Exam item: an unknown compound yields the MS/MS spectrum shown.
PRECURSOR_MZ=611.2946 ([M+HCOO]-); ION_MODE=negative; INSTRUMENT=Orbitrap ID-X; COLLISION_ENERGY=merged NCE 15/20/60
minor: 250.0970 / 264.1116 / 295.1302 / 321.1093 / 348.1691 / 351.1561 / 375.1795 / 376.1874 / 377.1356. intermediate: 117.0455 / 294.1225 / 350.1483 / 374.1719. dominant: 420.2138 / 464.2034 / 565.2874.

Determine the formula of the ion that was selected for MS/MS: C29H39N8O7-. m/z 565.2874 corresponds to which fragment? C28H37N8O5-. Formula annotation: C28H38N8O5. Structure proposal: CC1CN(C(=O)Nc2ccc(-c3nc(N4CCOCC4)c4cnn(CCCCCCC(=O)NO)c4n3)cc2)CCO1. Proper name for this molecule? HDACs/mTOR Inhibitor 1.
